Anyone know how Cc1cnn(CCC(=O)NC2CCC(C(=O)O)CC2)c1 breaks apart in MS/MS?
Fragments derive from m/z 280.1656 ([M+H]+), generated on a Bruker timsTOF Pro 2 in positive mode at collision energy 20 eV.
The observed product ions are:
mz:72.045, intensity:3, annotation:C3H6NO+
mz:81.071, intensity:2, annotation:C6H9+
mz:83.061, intensity:17, annotation:C4H7N2+
mz:109.066, intensity:3, annotation:C7H9O+
mz:127.076, intensity:5, annotation:C7H11O2+
mz:136.088, intensity:2, annotation:C7H10N3+
mz:137.072, intensity:73, annotation:C7H9N2O+
mz:152.108, intensity:8, annotation:C9H14NO+
mz:180.103, intensity:5, annotation:C10H14NO2+
mz:198.113, intensity:100, annotation:C10H16NO3+
mz:280.166, intensity:45, annotation:C14H22N3O3+
